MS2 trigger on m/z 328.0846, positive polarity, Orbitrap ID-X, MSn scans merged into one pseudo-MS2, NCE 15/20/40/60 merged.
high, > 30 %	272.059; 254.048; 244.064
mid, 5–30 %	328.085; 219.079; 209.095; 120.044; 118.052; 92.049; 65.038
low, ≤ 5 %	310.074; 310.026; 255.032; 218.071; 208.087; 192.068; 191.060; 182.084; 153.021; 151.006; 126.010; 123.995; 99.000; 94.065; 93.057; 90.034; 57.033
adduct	[M+H]+
formula	C17H14ClN3O2
smiles	CCC(=O)Nc1ccccc1-c1nc2cc(Cl)ccc2[nH]c1=O
